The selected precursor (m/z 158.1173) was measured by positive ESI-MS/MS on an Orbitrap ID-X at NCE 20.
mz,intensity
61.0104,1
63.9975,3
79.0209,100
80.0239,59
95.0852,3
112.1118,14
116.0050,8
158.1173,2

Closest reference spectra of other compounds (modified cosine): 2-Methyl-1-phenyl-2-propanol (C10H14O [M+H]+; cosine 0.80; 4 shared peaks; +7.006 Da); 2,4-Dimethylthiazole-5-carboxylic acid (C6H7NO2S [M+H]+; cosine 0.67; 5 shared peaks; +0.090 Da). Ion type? [M+H]+. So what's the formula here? C8H15NO2.
